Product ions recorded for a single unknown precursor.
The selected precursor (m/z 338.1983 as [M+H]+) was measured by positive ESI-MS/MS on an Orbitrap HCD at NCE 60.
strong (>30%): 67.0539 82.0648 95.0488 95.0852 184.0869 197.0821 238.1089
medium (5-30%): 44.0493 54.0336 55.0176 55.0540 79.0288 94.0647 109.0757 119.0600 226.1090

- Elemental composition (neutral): C19H23N5O
- Propose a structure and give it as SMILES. CN(CC1CCCCC1O)c1ccc2nnc(-c3ccccc3)n2n1
